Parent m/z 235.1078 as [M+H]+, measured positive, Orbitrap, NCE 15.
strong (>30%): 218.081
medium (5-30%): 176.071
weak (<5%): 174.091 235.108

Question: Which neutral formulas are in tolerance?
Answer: C12H14N2O3 (+0.3 ppm), C10H16F2N2S (+1.3 ppm), C7H15ClN6O (+4.0 ppm), C9H15FN2O4 (-4.5 ppm), C6H15N6O2P (+4.8 ppm)
Question: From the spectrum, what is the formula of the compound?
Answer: C12H14N2O3
Question: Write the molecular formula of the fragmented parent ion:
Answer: C12H15N2O3+
Question: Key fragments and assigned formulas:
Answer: 218.081 C12H12NO3+, 176.071 C10H10NO2+
Question: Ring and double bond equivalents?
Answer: 7
Question: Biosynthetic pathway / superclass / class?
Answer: Amino acids and Peptides / Small peptides
Question: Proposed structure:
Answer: COc1ccc2[nH]cc(CC(N)C(=O)O)c2c1
Question: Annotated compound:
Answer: 5-Methoxy-dl-tryptophan
